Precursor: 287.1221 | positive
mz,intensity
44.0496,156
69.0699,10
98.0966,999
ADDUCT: [M+H]+
FORMULA: C13H19FN2O2S
FRAGMENTS: 98.0966 C6H12N+; 44.0496 C2H6N+
SMILES: CN(C1CCCNCC1)S(=O)(=O)c1cccc(F)c1
INSTRUMENT: Orbitrap ID-X
COLLISION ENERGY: NCE 30
